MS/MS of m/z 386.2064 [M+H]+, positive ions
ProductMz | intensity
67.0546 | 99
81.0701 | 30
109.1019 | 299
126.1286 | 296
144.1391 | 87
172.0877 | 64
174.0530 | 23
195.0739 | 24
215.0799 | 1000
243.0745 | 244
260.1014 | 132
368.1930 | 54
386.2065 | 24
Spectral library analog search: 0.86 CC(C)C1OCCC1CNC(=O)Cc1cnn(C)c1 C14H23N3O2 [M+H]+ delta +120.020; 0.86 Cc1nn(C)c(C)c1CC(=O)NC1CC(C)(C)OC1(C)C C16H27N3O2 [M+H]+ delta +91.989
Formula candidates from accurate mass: C19H26F3N3O2 (+3.7 ppm), C22H25F2N3O (+6.6 ppm), C18H34ClF2NOS (-6.9 ppm); 63 CHNOPSFCl formulas within 10 ppm
So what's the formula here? C19H26F3N3O2
Report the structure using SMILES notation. Cc1nc2c(c(C(F)(F)F)n1)CC(C(=O)NCC1(CO)CCCCC1)CC2
Which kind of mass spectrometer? Bruker timsTOF Pro 2
Collision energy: 40 eV
CCS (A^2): 191.7
